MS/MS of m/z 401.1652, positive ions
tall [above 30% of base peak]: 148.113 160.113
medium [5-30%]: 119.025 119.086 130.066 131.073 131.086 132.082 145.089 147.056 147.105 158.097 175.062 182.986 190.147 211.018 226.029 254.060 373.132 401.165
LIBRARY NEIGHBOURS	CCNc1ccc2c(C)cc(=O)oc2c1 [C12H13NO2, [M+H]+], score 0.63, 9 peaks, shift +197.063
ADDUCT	[M+H]+
NEUTRAL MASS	400.1569
FORMULA	C20H24N4O3S
FRAGMENTS	160.113 C11H14N+; 148.113 C10H14N+; 147.056 C8H7N2O+
RDBE	11
SMILES	CCc1ccc(C2CNCCN2S(=O)(=O)c2cnc3onc(CC)c3c2)cc1
INSTRUMENT	Bruker timsTOF Pro 2
COLLISION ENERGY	40 eV
CCS	201.3
